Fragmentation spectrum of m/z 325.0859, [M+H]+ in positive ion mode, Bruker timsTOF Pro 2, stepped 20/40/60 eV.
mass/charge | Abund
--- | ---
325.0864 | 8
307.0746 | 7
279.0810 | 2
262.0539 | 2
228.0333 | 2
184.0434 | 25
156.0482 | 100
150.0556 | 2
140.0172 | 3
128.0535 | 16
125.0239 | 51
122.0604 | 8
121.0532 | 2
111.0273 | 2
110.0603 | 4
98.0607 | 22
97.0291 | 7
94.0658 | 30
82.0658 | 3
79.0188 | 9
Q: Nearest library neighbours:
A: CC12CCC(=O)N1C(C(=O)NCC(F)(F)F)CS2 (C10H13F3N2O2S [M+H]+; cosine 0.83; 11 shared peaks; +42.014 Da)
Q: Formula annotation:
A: C14H16N2O5S
Q: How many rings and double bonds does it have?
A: 8
Q: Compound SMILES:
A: O=C1CCC2(C)SCC(C(=O)NCc3ccc(C(=O)O)o3)N12
Q: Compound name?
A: 5-[({7a-methyl-5-oxo-hexahydropyrrolo[2,1-b][1,3]thiazol-3-yl}formamido)methyl]furan-2-carboxylic acid
